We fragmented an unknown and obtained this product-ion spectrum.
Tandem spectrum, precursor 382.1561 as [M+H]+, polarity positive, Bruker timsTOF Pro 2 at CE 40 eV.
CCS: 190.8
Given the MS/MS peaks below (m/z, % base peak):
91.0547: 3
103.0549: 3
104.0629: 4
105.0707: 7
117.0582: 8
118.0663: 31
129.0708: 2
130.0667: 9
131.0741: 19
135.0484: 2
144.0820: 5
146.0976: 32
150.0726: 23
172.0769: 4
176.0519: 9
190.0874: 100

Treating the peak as [M+H]+ leaves a neutral of 382.1561 - 1.0073 = 381.1488 Da.
Of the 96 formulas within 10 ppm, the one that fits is C21H20FN3O3 (-0.1 ppm, RDBE 13).
Assigned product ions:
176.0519 C10H7FNO+, loss of C11H14N2O2
150.0726 C9H9FN+, loss of C12H12N2O3
Candidate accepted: Cc1c(F)ccc2[nH]c(C(=O)NC(C)c3cccc(N4CCOC4=O)c3)cc12, C21H20FN3O3.
